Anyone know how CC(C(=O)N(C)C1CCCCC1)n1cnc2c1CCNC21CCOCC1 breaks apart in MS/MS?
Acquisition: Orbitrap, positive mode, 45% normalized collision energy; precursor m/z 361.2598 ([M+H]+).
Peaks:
>30%:
112.112	140.143	332.233
5-30%:
58.065	83.085	86.060	168.138	302.223	361.260
<5%:
147.091	150.091	165.102	177.102	250.154	303.218	314.223	331.250	344.233
